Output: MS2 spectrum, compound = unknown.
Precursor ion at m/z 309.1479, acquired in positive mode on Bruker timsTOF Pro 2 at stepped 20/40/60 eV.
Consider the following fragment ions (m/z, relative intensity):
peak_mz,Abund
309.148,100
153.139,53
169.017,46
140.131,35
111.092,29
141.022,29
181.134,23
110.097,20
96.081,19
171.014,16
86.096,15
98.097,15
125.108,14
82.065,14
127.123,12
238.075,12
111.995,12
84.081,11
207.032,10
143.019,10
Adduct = [M+H]+
Formula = C15H21ClN4O
Smiles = O=C(CN1CCCN(C2CC2)CC1)Nc1ccc(Cl)cn1
